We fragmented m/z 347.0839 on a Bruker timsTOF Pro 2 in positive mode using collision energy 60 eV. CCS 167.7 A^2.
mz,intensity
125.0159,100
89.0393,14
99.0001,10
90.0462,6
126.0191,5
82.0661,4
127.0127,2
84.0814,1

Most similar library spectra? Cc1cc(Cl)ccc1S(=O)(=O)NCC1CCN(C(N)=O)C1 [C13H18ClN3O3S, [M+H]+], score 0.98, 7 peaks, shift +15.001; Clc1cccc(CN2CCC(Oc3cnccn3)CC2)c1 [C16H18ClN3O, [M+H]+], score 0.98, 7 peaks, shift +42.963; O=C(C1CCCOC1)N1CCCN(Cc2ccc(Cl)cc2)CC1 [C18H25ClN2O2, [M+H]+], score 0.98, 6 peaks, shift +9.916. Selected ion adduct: [M+H]+. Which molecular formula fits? C14H19ClN2O4S. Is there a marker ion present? 125.0159 = chlorobenzyl. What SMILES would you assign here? CN(Cc1cccc(Cl)c1)S(=O)(=O)N1CCC(C(=O)O)CC1.
